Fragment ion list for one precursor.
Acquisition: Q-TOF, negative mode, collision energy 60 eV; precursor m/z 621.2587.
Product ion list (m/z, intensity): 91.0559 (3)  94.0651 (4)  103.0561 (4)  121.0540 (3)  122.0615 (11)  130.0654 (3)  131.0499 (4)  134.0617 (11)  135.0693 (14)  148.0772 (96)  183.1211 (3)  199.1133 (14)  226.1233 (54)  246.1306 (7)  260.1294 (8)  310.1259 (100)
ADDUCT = [2M-H]-
NEUTRAL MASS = 311.1333
PRECURSOR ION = C32H37F4N2O6-
FORMULA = C16H19F2NO3
SMILES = C(=O)(CCc1ccc(C(=O)O)cc1)NCC1C(C)(C)C1(F)F
NAME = 4-(2-{[(2,2-difluoro-3,3-dimethylcyclopropyl)methyl]carbamoyl}ethyl)benzoic acid
